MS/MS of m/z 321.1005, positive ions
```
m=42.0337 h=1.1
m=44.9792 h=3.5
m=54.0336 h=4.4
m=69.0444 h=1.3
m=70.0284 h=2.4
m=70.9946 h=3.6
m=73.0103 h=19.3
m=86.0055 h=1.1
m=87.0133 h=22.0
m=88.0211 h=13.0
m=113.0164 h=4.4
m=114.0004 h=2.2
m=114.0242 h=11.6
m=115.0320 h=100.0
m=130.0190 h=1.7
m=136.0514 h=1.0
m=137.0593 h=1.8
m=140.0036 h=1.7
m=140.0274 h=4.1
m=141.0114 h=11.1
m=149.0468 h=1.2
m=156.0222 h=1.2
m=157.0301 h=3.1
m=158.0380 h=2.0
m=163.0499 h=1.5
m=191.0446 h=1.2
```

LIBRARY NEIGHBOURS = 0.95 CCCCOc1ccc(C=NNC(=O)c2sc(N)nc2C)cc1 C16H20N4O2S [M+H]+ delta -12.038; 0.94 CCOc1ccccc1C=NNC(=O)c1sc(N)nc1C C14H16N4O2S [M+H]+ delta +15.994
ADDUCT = [M+H]+
CANDIDATE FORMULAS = C9H23Cl2N4O2P (-1.1 ppm), C14H19ClF2N2S (+2.1 ppm), C14H16N4O3S (-3.4 ppm), C10H12N10OS (+5.0 ppm); 35 CHNOPSFCl formulas within 5 ppm
FORMULA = C14H16N4O3S
SMILES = COc1cccc(C=NNC(=O)c2sc(N)nc2C)c1OC
INSTRUMENT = Orbitrap ID-X
COLLISION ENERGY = 60% (normalized)
